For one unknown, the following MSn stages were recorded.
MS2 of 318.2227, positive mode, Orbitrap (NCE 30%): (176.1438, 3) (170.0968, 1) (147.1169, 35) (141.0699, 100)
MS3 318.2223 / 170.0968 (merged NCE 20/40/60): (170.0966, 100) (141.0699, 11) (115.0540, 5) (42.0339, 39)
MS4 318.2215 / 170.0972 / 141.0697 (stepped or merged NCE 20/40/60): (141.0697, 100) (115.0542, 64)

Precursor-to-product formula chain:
C23H28N+, minus C11H16 gives C12H12N+, minus CH3N gives C11H9+
- Which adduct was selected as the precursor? [M+H]+
- What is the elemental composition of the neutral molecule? C23H27N
- Which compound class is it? Benzenoids > Naphthalenes
- Compound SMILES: CN(Cc1ccc(C(C)(C)C)cc1)Cc1cccc2ccccc12
- What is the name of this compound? butenafine
